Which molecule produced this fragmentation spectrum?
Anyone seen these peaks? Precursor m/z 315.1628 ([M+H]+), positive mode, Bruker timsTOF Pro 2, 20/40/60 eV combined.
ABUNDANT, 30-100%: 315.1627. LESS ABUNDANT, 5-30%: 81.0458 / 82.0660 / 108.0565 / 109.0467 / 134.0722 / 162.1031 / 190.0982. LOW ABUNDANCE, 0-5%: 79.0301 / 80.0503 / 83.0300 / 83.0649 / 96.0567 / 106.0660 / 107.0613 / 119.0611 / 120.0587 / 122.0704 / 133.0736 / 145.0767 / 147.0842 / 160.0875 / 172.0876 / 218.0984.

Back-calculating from [M+H]+, 315.1628 - 1.0073 yields a neutral mass of 314.1555 Da.
Accurate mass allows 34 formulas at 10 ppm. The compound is C17H19FN4O (+3.9 ppm, 10 rings plus double bonds).
Fragment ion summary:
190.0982 C10H12N3O+, loss of C7H8FN
162.1031 C9H12N3+, loss of C8H8FNO
109.0467 C7H6F+, loss of C10H14N4O; fluorobenzyl
82.0660 C5H8N+, loss of C12H12FN3O
Proposed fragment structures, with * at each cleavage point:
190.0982 *C(=O)C1CCN(c2cnccn2)CC1
162.1031 *C1CCN(c2cnccn2)CC1
109.0467 *Cc1cccc(F)c1
82.0660 *C1CCN(*)CC1
Annotated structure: N-[(3-fluorophenyl)methyl]-1-(pyrazin-2-yl)piperidine-4-carboxamide (C17H19FN4O), O=C(NCc1cccc(F)c1)C1CCN(c2cnccn2)CC1
